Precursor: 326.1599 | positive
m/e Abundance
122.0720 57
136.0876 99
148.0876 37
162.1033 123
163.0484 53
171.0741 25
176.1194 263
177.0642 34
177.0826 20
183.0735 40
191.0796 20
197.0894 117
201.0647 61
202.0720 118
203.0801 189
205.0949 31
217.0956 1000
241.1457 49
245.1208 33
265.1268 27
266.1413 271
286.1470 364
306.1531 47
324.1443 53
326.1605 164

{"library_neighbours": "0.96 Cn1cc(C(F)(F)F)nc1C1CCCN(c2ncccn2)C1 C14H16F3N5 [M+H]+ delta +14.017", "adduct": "[M+H]+", "neutral_mass": "325.1514", "formula": "C15H18F3N5", "precursor_ion": "C15H19F3N5+", "fragments": "286.1470 C15H17FN5+; 266.1413 C15H16N5+; 217.0956 C10H12F3N2+", "smiles": "Cc1ccnc(N2CCCC(c3nc(C(F)(F)F)cn3C)C2)n1", "instrument": "Bruker timsTOF Pro 2", "collision_energy": "40 eV"}
